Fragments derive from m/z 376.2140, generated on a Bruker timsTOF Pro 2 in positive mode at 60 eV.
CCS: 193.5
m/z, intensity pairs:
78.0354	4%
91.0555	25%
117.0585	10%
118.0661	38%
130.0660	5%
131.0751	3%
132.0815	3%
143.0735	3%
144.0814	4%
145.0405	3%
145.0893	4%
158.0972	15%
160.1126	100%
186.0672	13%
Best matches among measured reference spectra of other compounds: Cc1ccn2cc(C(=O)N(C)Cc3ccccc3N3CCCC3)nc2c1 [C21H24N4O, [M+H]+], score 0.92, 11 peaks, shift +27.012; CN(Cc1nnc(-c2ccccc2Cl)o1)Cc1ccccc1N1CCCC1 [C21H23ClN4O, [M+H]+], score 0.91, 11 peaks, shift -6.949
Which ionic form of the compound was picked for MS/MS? [M+H]+
Possible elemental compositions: C22H25N5O (+2.2 ppm), C19H31F2NO2S (+6.3 ppm), C19H29N5OS (-6.8 ppm); 43 CHNOPSFCl formulas within 10 ppm
Elemental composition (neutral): C22H25N5O
Report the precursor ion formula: C22H26N5O+
Identify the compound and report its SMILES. Cc1c(C(=O)N(C)Cc2ccccc2N2CCCC2)cnn1-c1ccccn1
